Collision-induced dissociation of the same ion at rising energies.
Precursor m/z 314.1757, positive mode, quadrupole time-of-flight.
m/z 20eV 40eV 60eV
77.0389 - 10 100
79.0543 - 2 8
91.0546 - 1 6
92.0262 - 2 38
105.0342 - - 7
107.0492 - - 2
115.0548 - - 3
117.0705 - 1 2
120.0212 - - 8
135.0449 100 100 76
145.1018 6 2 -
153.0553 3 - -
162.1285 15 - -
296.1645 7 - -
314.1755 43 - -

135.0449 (C8H7O2+) is most intense at low collision energy but is overtaken by 77.0389 (C6H5+) at high collision energy.
Question: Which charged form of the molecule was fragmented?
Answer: [M+H]+
Question: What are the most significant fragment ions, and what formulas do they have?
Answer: 162.1285 C11H16N+, 135.0449 C8H7O2+, 92.0262 C6H4O+, 77.0389 C6H5+
Question: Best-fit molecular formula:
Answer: C19H23NO3
Question: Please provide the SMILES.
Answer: C(O)C(C)(CNC(=O)c1ccccc1OC)Cc1ccccc1
